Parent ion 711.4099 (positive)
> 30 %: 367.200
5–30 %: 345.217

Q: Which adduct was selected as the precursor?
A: [2M+Na]+
Q: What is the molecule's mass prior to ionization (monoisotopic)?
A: 344.2100
Q: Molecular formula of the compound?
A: C20H28N2O3
Q: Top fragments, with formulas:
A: 367.200 C20H28N2NaO3+
Q: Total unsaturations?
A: 8
Q: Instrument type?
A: Bruker timsTOF Pro 2
Q: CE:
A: 20 eV
Q: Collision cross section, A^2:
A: 261.3
